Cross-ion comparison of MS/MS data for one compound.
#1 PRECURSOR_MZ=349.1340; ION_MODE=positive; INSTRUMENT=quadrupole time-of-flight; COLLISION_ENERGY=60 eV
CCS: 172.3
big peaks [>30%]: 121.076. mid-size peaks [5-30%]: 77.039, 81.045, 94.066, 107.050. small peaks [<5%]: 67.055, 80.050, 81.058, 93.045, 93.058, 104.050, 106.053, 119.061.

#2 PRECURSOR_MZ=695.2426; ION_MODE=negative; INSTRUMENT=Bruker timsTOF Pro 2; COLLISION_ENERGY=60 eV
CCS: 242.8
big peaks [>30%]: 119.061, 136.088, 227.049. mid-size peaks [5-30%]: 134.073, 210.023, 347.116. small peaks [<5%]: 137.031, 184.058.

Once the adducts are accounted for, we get 348.1267 from 349.1340 as [M+H]+, 348.1249 from 695.2426 as [2M-H]-.
What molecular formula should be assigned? C16H20N4O3S
Which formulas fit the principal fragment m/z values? from the [M+H]+ precursor, 121.076 C7H9N2+, 94.066 C6H8N+, 81.045 C4H5N2+, 80.050 C5H6N+, 77.039 C6H5+
Resolved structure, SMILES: CS(=O)(=O)c1ccc(CNC(=O)NC2CCCc3cn[nH]c32)cc1
